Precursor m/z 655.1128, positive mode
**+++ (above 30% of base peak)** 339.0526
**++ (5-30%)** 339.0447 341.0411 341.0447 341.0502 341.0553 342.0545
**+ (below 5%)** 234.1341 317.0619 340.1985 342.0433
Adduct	[2M+Na]+
Neutral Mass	316.0615
Formula	C16H13ClN2O3
Rdbe	11
Instrument	Bruker timsTOF Pro 2
Collision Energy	20/40 eV combined
Ccs	263.7
